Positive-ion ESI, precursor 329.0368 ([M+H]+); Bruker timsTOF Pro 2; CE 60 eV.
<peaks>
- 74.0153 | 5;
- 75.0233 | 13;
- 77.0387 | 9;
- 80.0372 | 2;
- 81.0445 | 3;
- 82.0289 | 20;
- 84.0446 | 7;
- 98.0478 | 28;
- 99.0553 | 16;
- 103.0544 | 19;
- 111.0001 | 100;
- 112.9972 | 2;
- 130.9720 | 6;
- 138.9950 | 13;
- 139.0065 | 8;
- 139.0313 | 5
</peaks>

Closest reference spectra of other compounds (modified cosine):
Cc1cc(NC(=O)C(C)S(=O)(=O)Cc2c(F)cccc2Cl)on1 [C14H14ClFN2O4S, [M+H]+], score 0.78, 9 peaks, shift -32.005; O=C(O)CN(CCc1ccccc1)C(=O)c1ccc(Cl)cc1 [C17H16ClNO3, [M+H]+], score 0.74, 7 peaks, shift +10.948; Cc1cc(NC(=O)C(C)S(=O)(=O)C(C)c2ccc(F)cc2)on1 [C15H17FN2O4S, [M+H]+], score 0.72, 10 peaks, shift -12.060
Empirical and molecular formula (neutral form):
C13H13ClN2O4S
PRECURSOR_FORMULA:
C13H14ClN2O4S+
Annotate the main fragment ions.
111.0001 C6H4Cl+; 98.0478 C4H6N2O+; 82.0289 C4H4NO+
Are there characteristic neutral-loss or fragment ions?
77.0387 = phenyl
What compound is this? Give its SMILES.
n1oc(NC(=O)C(C)S(=O)(=O)c2ccccc2Cl)cc1C
